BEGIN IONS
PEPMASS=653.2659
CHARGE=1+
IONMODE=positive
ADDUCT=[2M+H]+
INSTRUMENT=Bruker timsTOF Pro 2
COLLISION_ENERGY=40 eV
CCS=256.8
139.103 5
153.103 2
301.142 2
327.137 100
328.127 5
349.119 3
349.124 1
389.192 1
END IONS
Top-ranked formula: C16H15FN6O
Formula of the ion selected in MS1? C32H31F2N12O2+
Key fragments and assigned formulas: 327.137 C16H16FN6O+
Determine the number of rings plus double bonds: 12
Assigned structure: N(Cc1nnc2n1CCC2)C(=O)c1cc(-c2ccc(F)cc2)[nH]n1
